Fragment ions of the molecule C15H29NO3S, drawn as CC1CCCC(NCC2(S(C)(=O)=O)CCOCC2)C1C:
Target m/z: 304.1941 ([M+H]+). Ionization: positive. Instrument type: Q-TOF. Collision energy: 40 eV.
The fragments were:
SMALL, up to 5%: 77.0388 [C6H5+], 84.0812 [C5H10N+]. MEDIUM, 5 to 30%: 67.0545 [C5H7+], 79.0546 [C6H7+], 96.0808 [C6H10N+], 111.1172 [C8H15+], 194.0849 [C7H16NO3S+]. LARGE, over 30%: 69.0702 [C5H9+], 97.0651 [C6H9O+], 114.0918 [C6H12NO+].
Collision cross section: 168.6
